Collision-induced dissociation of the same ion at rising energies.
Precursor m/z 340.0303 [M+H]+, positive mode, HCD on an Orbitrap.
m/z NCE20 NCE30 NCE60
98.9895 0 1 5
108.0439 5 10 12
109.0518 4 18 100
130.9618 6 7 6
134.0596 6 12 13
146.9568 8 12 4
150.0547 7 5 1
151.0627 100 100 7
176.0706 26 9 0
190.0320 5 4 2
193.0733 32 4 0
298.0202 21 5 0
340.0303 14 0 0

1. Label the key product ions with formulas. 298.0202 C12H12NO4S2+; 193.0733 C10H11NO3+; 176.0706 C10H10NO2+; 151.0627 C8H9NO2+; 146.9568 C4H3O2S2+; 134.0596 C8H8NO+
2. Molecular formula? C14H13NO5S2
3. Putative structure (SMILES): CC(=O)Oc1ccc(N(C(C)=O)S(=O)(=O)c2cccs2)cc1
4. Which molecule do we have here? 4-[acetyl(2-thienylsulfonyl)amino]phenyl acetate
